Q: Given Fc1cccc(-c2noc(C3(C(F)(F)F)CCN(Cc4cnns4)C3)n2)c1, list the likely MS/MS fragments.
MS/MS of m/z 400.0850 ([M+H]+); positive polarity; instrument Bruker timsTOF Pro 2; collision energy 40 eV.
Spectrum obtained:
208.041 (999), 149.051 (976, C8H6FN2+), 163.031 (476, C8H4FN2O+), 174.053 (405), 137.023 (308), 168.028 (261), 314.092 (261, C14H12F4N3O+), 122.041 (231)
Ion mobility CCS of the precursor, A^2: 184.7
